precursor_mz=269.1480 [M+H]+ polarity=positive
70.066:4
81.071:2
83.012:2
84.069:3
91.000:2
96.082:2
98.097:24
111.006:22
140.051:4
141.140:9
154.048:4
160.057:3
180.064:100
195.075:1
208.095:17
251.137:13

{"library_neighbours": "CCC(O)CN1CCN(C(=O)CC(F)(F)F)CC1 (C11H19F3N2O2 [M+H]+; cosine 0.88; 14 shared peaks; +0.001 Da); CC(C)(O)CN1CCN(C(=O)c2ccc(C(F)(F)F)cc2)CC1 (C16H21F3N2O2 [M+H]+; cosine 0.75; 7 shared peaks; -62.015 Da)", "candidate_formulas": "C7H21N6O3P (-2.1 ppm), C11H19F3N2O2 (+3.2 ppm), C9H24N4OS2 (+5.9 ppm); 14 CHNOPSFCl formulas within 10 ppm", "formula": "C11H19F3N2O2", "smiles": "CC(C)(O)CN1CCN(C(=O)CC(F)(F)F)CC1", "instrument": "Bruker timsTOF Pro 2", "collision_energy": "40 eV", "ccs": "157.9"}
